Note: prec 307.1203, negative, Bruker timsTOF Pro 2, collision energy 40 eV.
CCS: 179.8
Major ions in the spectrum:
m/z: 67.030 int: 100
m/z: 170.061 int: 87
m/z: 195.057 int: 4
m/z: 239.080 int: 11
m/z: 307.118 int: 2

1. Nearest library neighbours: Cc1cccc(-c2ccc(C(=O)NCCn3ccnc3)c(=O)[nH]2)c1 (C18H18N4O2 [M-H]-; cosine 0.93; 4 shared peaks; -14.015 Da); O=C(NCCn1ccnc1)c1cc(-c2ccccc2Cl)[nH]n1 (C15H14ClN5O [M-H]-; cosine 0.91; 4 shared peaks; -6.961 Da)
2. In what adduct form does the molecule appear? [M-H]-
3. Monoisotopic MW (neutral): 308.1273
4. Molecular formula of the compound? C17H16N4O2
5. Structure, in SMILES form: N(CCn1ccnc1)C(=O)c1ccc(-c2ccccc2)[nH]c1=O
